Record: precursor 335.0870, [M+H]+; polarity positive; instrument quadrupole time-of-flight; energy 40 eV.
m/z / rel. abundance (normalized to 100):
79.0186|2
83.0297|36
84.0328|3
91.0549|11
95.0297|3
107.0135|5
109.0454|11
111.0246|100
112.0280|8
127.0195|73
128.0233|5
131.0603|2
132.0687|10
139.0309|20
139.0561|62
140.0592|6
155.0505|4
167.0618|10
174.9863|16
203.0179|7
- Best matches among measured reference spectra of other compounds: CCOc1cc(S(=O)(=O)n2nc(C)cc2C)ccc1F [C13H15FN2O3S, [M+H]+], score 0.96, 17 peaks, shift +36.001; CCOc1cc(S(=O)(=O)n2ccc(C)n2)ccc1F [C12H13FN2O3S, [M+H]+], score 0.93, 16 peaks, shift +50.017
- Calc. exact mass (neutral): 334.0787
- Formula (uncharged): C16H15FN2O3S
- What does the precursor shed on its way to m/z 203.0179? C8H8N2
- Any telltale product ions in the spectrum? 109.0454 = fluorobenzyl
- Name: 1-(3-ethoxy-4-fluorobenzenesulfonyl)-2-methyl-1H-1,3-benzodiazole
- Give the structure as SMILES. CCOc1cc(S(=O)(=O)n2c(C)nc3ccccc32)ccc1F
